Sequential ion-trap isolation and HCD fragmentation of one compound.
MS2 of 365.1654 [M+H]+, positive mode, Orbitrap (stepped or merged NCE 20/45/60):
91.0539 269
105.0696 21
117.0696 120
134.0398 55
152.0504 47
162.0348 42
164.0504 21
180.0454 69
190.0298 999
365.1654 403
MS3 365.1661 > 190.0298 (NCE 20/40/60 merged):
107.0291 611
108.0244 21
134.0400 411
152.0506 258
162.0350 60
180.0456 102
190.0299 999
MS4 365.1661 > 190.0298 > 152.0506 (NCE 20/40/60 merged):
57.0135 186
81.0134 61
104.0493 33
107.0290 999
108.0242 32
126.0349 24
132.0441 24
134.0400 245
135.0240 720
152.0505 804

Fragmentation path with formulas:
C22H22FN2O2+ -(C12H17N)-> C10H5FNO2+
Formula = C22H21FN2O2
Smiles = CC1C(Cc2ccccc2)CCN1C(=O)c1cc(F)c2[nH]c(=O)ccc2c1
